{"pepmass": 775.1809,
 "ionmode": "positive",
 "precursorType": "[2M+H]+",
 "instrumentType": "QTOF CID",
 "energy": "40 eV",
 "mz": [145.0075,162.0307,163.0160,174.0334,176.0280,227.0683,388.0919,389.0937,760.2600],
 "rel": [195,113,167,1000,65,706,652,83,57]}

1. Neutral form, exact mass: 387.0864
2. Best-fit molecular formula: C16H16F3N3O3S
3. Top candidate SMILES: Cn1ccc(S(=O)(=O)N2CC=C(c3cccc(OC(F)(F)F)c3)CC2)n1
